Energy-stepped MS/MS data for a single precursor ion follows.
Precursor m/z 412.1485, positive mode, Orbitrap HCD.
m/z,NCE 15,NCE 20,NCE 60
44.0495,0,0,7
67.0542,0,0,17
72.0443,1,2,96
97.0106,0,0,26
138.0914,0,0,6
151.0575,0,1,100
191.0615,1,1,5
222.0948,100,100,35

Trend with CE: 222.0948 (C12H16NOS+) dominant early, 151.0575 (C9H11S+) dominant late.
Adduct: [M+H]+
Fragments: 222.0948 C12H16NOS+; 151.0575 C9H11S+; 97.0106 C5H5S+; 72.0443 C3H6NO+; 67.0542 C5H7+
Formula: C22H22FN3O2S
Smiles: O=C(NCCOc1ccc(-c2ccc(F)cc2)nn1)C1(c2cccs2)CCCC1
